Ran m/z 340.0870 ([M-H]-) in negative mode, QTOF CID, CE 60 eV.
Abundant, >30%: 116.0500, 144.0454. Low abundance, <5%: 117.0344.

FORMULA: C16H15N5O2S
SMILES: C(CC)c1nnc(NC(=O)c2nn(-c3ccccc3)ccc2=O)s1
